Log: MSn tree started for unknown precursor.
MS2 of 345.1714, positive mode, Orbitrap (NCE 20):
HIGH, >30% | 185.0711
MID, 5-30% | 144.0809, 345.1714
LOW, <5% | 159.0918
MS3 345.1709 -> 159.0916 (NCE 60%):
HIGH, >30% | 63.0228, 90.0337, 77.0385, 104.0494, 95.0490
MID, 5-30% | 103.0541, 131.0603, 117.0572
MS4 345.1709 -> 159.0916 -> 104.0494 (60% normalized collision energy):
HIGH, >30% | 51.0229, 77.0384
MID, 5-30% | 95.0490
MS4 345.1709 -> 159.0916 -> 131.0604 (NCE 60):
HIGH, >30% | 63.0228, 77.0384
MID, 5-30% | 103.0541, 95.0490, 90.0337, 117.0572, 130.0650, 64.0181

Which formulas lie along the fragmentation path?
C21H21N4O+ -(C11H10N2O)-> C10H11N2+ -(C3H5N)-> C7H6N+
C21H21N4O+ -(C11H10N2O)-> C10H11N2+ -(C2H4)-> C8H7N2+
adduct	[M+H]+
formula	C21H20N4O
smiles	Cc1cnn(-c2ccccc2)c1C(=O)NCCc1c[nH]c2ccccc12
